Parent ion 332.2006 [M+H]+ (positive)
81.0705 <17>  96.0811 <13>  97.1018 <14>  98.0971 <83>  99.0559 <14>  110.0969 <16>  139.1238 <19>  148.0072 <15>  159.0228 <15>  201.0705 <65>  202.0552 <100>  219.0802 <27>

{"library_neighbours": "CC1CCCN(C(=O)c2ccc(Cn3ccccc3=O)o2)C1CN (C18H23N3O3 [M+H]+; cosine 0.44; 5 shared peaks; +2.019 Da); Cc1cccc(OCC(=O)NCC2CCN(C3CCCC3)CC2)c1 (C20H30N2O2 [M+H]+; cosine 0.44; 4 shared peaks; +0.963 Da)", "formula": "C15H29N3O3S", "fragments": "202.0552 C8H12NO3S+; 201.0705 C8H13N2O2S+; 98.0971 C6H12N+", "smiles": "CC1CCC(NS(=O)(=O)CC(=O)N2CCC(N)CC2C)CC1", "instrument": "Bruker timsTOF Pro 2", "collision_energy": "40 eV", "ccs": "183.1"}
